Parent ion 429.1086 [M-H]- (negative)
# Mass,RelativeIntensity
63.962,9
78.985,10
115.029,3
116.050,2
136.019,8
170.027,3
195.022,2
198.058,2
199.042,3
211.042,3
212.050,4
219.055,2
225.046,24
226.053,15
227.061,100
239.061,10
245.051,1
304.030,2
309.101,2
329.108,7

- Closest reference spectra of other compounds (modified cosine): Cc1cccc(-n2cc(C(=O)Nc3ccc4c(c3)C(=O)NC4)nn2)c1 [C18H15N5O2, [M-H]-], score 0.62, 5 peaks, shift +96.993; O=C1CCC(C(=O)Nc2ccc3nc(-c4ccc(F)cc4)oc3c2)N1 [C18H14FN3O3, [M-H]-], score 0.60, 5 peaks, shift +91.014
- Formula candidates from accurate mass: C21H22ClF3O4 (0.0 ppm), C10H20F6N8S2 (+0.5 ppm), C22H20F2N2O3S (-0.9 ppm), C16H28ClFN2O4S2 (-1.0 ppm), C12H25ClF2N2O10 (-1.6 ppm); 125 CHNOPSFCl formulas within 5 ppm
- Give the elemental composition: C22H20F2N2O3S
- Substructure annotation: amide, aniline nitrogen, sulfonamide, benzene ring, aryl fluoride
- 2D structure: Cc1ccccc1CN(c1ccc(C(=O)Nc2ccc(F)cc2F)cc1)S(C)(=O)=O
- Instrument: Orbitrap ID-X
- Collision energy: 60% (normalized)
